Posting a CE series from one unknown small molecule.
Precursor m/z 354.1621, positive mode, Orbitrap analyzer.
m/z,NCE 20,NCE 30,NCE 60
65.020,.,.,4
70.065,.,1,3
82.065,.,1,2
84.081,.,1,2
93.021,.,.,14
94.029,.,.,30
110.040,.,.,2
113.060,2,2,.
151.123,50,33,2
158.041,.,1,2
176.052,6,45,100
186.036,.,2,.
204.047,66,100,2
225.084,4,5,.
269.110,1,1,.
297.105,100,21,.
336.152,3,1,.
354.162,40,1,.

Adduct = [M+H]+
Formula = C17H21F2N3O3
Smiles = O=C(NC1CC1)C1CCCN(C(=O)c2cccc(OCC(F)F)n2)C1
